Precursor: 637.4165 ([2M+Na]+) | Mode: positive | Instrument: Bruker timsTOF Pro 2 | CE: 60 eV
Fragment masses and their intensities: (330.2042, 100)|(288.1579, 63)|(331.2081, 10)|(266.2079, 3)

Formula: C18H29NO3
Name: propan-2-yl 2-{1-[2-(cyclohex-1-en-1-yl)acetyl]piperidin-3-yl}acetate
Smiles: CC(C)OC(=O)CC1CCCN(C(=O)CC2=CCCCC2)C1
